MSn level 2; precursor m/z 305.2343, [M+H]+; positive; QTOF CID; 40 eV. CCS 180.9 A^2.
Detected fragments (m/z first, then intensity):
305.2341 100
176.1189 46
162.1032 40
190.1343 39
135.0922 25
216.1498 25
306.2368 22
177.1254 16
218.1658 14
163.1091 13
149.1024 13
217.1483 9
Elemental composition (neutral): C17H28N4O. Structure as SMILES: Cc1cc(N2CCN(CC(C)(C)O)C(C)C2)nc(C2CC2)n1.
